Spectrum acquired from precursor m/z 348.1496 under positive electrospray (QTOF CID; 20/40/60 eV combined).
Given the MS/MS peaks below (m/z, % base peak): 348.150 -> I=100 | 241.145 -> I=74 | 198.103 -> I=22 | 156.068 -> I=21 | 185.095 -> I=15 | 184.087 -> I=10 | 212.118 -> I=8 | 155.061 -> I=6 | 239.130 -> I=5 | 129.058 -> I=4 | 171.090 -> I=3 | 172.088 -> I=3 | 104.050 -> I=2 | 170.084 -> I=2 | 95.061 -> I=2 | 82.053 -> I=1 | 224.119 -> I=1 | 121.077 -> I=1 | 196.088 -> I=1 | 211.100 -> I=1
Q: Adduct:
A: [M+H]+
Q: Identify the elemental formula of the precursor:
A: C16H22N5O2S+
Q: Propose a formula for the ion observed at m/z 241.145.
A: C14H17N4+
Q: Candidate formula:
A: C16H21N5O2S
Q: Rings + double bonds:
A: 9
Q: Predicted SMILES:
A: CCNS(=O)(=O)N1CCN(c2ccnc(-c3ccccc3)n2)CC1
